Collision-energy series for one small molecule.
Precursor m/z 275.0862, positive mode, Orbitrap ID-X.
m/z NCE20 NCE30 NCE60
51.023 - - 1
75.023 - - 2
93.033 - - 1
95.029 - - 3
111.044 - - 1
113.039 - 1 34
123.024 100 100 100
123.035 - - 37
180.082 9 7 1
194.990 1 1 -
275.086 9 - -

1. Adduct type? [M+H]+
2. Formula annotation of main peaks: 123.024 C7H4FO+
3. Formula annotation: C11H15FN2O3S
4. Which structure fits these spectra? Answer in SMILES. O=C(c1ccc(F)cc1)N(C)CCNS(C)(=O)=O
